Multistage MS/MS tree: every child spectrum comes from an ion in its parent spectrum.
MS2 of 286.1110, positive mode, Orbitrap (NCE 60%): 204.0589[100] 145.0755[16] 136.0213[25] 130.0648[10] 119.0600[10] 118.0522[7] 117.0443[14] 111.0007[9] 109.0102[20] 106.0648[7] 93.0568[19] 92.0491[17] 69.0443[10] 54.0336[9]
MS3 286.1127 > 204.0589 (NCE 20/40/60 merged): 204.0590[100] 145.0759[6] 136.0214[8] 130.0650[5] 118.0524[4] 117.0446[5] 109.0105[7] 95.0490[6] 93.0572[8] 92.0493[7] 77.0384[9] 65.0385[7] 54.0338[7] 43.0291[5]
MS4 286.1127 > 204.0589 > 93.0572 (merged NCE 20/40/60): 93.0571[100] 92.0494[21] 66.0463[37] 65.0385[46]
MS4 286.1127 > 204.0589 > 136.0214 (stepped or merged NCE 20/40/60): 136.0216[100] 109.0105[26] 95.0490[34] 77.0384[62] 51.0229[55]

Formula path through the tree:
C14H16N5S+ -(C4H6N2)-> C10H10N3S+ -(C4H3N2S)-> C6H7N+
C14H16N5S+ -(C4H6N2)-> C10H10N3S+ -(C3H4N2)-> C7H6NS+
Question: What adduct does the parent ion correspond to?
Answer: [M+H-H2O]+
Question: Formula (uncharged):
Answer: C14H17N5OS
Question: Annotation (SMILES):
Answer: Cc1cnn(CCC(=O)NNC(=S)Nc2ccccc2)c1
Question: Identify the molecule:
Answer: 2-[3-(4-methyl-1H-pyrazol-1-yl)propanoyl]-N-phenylhydrazinecarbothioamide
